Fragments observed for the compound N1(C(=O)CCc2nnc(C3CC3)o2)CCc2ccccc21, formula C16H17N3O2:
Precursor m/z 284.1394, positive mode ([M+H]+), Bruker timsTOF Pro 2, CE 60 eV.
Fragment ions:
DOMINANT [above 30% of base peak]:
111.056, 118.066, 120.081, 128.050
INTERMEDIATE [5-30%]:
77.040, 81.045, 91.055, 95.061, 101.040, 103.055, 117.058, 132.082, 146.061, 146.097, 165.067, 174.092
Ion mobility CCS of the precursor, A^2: 169.3
